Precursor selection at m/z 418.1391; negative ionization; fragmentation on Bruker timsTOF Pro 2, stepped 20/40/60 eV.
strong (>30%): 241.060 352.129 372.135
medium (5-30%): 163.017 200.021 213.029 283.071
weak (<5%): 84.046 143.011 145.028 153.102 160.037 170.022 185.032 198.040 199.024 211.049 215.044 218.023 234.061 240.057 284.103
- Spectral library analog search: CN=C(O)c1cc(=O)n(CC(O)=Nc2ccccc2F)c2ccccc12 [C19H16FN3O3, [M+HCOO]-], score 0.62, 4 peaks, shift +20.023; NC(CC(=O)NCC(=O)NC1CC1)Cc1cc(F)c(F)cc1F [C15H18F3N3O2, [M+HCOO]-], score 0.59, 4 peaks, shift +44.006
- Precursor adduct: [M+HCOO]-
- Possible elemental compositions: C15H24FN5OS2 (+0.7 ppm), C17H28ClN3S2 (-1.1 ppm), C17H19F4N3O2 (-1.2 ppm), C18H23N5S2 (+3.8 ppm), C22H19N3O3 (-4.7 ppm); 87 CHNOPSFCl formulas within 10 ppm
- Proposed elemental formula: C17H19F4N3O2
- Precursor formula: C18H20F4N3O4-
- Which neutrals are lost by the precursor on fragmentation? CH2O2 (formic acid from the adduct) to 372.135
- Structural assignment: C1(C(=O)N2CCN(C(=O)CNc3cc(C(F)(F)F)ccc3F)CC2)CC1
- Name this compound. 1-(4-cyclopropanecarbonylpiperazin-1-yl)-2-{[2-fluoro-5-(trifluoromethyl)phenyl]amino}ethan-1-one
